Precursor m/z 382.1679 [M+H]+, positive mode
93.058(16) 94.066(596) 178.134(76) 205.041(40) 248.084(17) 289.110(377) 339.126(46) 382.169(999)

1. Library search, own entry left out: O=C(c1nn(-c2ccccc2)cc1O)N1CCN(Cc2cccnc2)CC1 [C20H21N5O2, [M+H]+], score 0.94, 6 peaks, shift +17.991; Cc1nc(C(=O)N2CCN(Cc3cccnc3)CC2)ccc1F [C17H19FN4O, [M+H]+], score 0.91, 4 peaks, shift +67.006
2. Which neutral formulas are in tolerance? C20H20FN5O2 (+1.4 ppm), C19H25ClFN3O2 (-3.4 ppm), C20H23N5OS (-4.5 ppm), C17H30ClFNO3P (-7.8 ppm), C18H28N3O2PS (-8.8 ppm); 81 CHNOPSFCl formulas within 10 ppm
3. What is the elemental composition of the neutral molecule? C20H20FN5O2
4. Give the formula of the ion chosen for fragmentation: C20H21FN5O2+
5. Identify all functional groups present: amide, tertiary amine, benzene ring, pyridine, piperazine, pyrazole, aryl fluoride
6. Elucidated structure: O=C(c1nn(-c2ccc(F)cc2)cc1O)N1CCN(Cc2cccnc2)CC1
7. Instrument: Bruker timsTOF Pro 2
8. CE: 20 eV
9. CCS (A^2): 189.1
